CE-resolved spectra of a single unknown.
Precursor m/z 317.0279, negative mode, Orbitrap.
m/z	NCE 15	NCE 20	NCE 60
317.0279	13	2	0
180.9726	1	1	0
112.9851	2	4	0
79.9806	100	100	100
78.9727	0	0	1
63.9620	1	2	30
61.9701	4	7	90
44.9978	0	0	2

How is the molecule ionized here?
[M-H]-
Major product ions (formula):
79.9806 H2NO2S-, 63.9620 O2S-, 61.9701 NOS-
Give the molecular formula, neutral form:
C11H12ClFN4O2S
Proposed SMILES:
NS(=O)(=O)CCc1cn(Cc2ccc(F)c(Cl)c2)nn1
Any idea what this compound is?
2-{1-[(3-chloro-4-fluorophenyl)methyl]-1H-1,2,3-triazol-4-yl}ethane-1-sulfonamide
